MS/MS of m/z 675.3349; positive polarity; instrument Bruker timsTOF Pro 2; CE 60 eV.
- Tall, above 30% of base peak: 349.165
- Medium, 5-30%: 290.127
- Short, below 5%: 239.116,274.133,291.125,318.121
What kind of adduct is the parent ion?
[2M+Na]+
Formula:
C18H22N4O2
Deduce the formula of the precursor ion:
C36H44N8NaO4+
Give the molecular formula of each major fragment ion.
349.165 C18H22N4NaO2+, 318.121 C17H17N3NaO2+, 290.127 C16H17N3NaO+
functional_groups:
amide, benzene ring, imidazole
Best-matching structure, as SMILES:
CNC(=O)CNC(=O)c1nc(-c2ccccc2)n2c1CCCCC2
